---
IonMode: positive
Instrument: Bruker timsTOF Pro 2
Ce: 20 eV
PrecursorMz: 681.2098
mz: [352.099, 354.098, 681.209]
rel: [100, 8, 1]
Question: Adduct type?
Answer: [2M+Na]+
Question: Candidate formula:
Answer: C15H20FNO4S
